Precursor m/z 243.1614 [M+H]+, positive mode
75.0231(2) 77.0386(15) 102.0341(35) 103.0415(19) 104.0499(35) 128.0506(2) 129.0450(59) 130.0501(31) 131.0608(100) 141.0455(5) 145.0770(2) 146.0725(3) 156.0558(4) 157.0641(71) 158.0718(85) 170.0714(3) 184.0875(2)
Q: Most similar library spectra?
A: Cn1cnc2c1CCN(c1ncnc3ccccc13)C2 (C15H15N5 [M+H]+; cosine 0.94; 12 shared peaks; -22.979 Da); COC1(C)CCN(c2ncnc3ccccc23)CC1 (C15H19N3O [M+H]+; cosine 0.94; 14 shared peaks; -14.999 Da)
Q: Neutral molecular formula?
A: C14H18N4
Q: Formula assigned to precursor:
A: C14H19N4+
Q: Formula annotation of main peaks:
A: 158.0718 C9H8N3+, 157.0641 C9H7N3+, 131.0608 C8H7N2+, 129.0450 C8H5N2+, 77.0386 C6H5+
Q: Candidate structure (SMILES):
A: CNC1CCN(c2ncnc3ccccc23)CC1
Q: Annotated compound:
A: N-methyl-1-(quinazolin-4-yl)piperidin-4-amine
Q: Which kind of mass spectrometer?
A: Bruker timsTOF Pro 2
Q: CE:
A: 60 eV
Q: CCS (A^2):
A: 155.2
